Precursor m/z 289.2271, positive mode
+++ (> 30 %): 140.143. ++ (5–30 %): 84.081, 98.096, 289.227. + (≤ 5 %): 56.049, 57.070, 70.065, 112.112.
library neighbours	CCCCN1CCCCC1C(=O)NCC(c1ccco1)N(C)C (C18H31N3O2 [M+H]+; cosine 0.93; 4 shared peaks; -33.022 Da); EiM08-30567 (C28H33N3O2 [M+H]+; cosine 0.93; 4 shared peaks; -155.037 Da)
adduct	[M+H]+
formula	C18H28N2O
diagnostic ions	84.081 = tetrahydropyridinium (piperidine type), 57.070 = butyl cation
class	Carboxylic acids and derivatives / Amino acids, peptides, and analogues
name	Levobupivacaine
smiles	CCCCN1CCCCC1C(=O)Nc1c(C)cccc1C
instrument	Orbitrap ID-X
collision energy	NCE 20/30/60 merged
